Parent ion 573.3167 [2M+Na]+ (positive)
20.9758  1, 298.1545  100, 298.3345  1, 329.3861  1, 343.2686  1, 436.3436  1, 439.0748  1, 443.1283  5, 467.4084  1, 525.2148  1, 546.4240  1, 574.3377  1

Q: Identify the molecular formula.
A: C15H21N3O2
Q: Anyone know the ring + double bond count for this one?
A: 7
Q: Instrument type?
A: Bruker timsTOF Pro 2
Q: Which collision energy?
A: 20 eV
Q: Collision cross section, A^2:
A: 225.6
